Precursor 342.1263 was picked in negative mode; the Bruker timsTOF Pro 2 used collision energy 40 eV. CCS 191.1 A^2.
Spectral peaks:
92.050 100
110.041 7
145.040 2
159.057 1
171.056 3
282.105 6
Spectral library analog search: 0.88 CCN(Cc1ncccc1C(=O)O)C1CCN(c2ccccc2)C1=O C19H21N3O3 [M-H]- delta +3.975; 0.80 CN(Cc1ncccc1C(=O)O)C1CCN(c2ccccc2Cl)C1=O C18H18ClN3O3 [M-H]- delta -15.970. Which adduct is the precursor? [M-H]-. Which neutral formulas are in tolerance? C18H18FN3O3 (+1.0 ppm), C13H19ClFN7O (+3.5 ppm), C12H20F3N3O5 (-5.6 ppm), C13H24F2NO5P (-7.1 ppm); 57 CHNOPSFCl formulas within 10 ppm. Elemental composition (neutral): C18H18FN3O3. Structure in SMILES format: CN(Cc1ncccc1C(=O)O)C1CCN(c2ccccc2F)C1=O.
